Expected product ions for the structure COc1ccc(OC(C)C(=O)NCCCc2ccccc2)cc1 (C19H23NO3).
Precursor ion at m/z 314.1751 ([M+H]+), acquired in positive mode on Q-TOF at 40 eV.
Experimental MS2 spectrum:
medium, 5 to 30%: 77.0385 136.0520 136.1123 | large, over 30%: 87.0678 91.0542 117.0702 118.0773 119.0494 119.0856 123.0807 124.0522 151.0760
CCS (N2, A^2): 175.4
